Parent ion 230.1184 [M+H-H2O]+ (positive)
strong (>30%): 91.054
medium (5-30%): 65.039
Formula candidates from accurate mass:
C7H17N7OS (+0.6 ppm), C14H17NO3 (+3.4 ppm), C12H19F2NS (+4.3 ppm), C12H14FN5 (-6.6 ppm), C8H18N5O2P (+7.6 ppm); 9 CHNOPSFCl formulas within 10 ppm
Write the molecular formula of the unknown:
C14H17NO3
Major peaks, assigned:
91.054 C7H7+
Telltale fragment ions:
91.054 = benzyl/tropylium
Predicted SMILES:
O=C(O)C1CC1C(=O)NCCCc1ccccc1
Which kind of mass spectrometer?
Bruker timsTOF Pro 2
Collision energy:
60 eV
CCS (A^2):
147.8
